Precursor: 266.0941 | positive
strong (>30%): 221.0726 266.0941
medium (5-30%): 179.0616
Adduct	[M+H]+
Neutral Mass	265.0863
Candidate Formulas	C12H12FN3O3 (+2.1 ppm), C7H16ClN7S (-3.1 ppm), C12H15N3O2S (-6.3 ppm), C7H12F5N3O2 (+7.0 ppm); 24 CHNOPSFCl formulas within 10 ppm
Formula	C12H12FN3O3
Smiles	NC(=O)C1CN(c2nc3c(F)cccc3o2)CCO1
Instrument	Bruker timsTOF Pro 2
Collision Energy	20 eV
Ccs	151.5
